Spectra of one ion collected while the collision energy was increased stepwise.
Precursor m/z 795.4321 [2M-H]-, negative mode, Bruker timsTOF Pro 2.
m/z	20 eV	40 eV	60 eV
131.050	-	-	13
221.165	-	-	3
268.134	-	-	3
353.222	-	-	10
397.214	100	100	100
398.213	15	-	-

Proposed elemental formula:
C23H30N2O4
Proposed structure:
O=C(O)c1ccccc1CCC(=O)N1CCC2(CC1)CC2C(=O)N1CCCCC1
Record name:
2-{3-oxo-3-[1-(piperidine-1-carbonyl)-6-azaspiro[2.5]octan-6-yl]propyl}benzoic acid
